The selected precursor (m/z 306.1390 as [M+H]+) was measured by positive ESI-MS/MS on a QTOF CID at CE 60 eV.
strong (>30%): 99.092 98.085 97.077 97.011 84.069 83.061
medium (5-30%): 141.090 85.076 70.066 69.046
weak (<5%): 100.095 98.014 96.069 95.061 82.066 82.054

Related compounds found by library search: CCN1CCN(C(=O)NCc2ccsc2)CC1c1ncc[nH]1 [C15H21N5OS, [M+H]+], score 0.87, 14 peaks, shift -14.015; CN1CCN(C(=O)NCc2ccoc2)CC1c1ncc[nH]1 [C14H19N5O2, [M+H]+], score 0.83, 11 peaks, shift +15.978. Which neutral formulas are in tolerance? C10H22ClF2N3O3 (-0.2 ppm), C8H18F3N5O4 (+2.1 ppm), C14H19N5OS (+2.3 ppm), C9H19F4N5S (+6.5 ppm), C8H19ClF3N7 (-8.3 ppm); 27 CHNOPSFCl formulas within 10 ppm. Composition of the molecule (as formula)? C14H19N5OS. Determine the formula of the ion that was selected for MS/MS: C14H20N5OS+. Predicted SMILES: CN1CCN(C(=O)NCc2ccsc2)CC1c1ncc[nH]1.
